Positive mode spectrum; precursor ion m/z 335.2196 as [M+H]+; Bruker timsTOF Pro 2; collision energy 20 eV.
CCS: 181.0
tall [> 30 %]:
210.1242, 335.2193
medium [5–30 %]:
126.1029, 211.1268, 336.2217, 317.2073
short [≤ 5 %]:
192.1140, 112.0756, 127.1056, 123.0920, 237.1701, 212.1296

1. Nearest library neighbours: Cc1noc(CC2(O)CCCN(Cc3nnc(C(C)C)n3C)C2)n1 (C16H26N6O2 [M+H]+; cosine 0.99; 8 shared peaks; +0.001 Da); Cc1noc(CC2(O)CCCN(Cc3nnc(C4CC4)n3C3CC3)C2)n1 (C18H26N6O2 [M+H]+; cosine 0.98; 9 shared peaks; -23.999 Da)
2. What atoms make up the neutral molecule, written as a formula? C16H26N6O2
3. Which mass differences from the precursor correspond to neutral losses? H2O (water) to 317.2073
4. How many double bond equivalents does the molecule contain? 7
5. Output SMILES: CCCn1c(C)nnc1CN1CCCC(O)(Cc2nc(C)no2)C1
